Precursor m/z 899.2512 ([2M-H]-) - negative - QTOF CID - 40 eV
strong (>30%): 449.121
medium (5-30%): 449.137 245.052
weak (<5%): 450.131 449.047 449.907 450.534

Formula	C21H26N2O5S2
Precursor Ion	C42H51N4O10S4-
Fragments	449.121 C21H25N2O5S2-
